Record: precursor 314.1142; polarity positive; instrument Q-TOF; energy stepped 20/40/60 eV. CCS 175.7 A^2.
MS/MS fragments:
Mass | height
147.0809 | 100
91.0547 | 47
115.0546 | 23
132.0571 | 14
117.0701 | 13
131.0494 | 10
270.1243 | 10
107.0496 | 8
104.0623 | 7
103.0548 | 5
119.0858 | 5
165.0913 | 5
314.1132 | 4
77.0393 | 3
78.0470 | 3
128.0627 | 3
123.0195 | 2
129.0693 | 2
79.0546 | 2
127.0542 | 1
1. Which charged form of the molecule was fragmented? [M+H]+
2. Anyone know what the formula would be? C16H15N3O4
3. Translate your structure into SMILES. COc1ccc(C2(NC(=O)c3cnc(C(=O)O)cn3)CC2)cc1
